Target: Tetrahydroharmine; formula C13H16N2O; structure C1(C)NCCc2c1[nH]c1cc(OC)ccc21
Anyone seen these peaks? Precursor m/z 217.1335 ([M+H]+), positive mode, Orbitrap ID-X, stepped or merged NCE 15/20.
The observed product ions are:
- abundant (>30%): 188.107 [C12H14NO+]	200.107 [C13H14NO+]
- less abundant (5-30%): 174.091 [C11H12NO+]	217.133 [C13H17N2O+]
